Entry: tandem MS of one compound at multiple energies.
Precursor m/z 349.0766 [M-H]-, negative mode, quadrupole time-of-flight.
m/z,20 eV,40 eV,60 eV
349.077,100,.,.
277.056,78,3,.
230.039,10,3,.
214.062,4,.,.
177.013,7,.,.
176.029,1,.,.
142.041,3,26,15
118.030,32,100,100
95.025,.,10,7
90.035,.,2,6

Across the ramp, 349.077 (C18H13N4O2S-) is the base peak at the low end and 118.030 (C7H4NO-) at the high end.
Which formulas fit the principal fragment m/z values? 118.030 C7H4NO-
Formula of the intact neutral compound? C18H14N4O2S
Give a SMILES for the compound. CC(Oc1ccc(C#N)cc1)C(=O)Nc1nc(-c2ccccc2)ns1
